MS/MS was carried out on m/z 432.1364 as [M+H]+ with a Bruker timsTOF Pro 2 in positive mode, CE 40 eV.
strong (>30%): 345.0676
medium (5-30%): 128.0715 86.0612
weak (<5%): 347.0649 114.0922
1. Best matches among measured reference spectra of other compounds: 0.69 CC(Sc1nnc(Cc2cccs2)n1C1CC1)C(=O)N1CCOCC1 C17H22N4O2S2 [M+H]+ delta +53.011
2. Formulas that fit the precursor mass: C18H26ClN3O5S (+2.2 ppm), C17H27ClN5O2PS (-4.7 ppm), C19H27FNO5PS (-9.4 ppm); 221 CHNOPSFCl formulas within 10 ppm
3. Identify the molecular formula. C18H26ClN3O5S
4. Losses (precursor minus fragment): C4H9NO (morpholine) to 345.0676
5. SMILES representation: CN(CCN1CCOCC1)C(=O)C1CN(S(=O)(=O)c2ccccc2Cl)CCO1
